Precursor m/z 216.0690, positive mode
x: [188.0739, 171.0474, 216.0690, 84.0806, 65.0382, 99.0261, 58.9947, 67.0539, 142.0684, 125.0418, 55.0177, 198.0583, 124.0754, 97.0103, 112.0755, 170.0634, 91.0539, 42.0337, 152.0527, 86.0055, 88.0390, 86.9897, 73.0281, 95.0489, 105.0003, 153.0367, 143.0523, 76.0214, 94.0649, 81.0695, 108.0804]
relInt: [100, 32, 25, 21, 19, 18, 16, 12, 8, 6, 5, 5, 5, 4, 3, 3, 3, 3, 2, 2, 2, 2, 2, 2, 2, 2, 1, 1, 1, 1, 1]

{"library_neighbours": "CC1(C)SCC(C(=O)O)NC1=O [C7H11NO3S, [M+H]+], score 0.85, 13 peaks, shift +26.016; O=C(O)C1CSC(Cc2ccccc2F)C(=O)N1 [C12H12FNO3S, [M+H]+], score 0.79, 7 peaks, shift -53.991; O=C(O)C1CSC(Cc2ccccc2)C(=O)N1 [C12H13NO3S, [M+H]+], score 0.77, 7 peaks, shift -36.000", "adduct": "[M+H]+", "formula": "C9H13NO3S", "fragments": "188.0739 C8H14NO2S+, 171.0474 C8H11O2S+, 84.0806 C5H10N+", "groups": "carboxylic acid, lactam, thioether", "name": "(8S)-10-OXO-6-THIA-9-AZASPIRO[4.5]DECANE-8-CARBOXYLIC ACID", "smiles": "O=C(O)C1CSC2(CCCC2)C(=O)N1", "instrument": "Orbitrap ID-X", "collision_energy": "stepped or merged NCE 20/30/60"}
